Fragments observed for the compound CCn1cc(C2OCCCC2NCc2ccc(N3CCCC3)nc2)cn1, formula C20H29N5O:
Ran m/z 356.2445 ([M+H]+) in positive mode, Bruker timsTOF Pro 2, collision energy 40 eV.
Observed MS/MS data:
strong (>30%): 110.060 [C6H8NO+] 161.108 [C10H13N2+] 163.124 [C10H15N2+]
medium (5-30%): 68.051 [C4H6N+] 99.091 [C5H11N2+] 133.075 [C8H9N2+] 149.108 [C9H13N2+] 208.146 [C11H18N3O+] 356.243 [C20H30N5O+]
weak (<5%): 70.065 [C4H8N+] 109.078 [C6H9N2+] 134.098 [C9H12N+] 147.093 [C9H11N2+] 179.117 [C10H15N2O+]
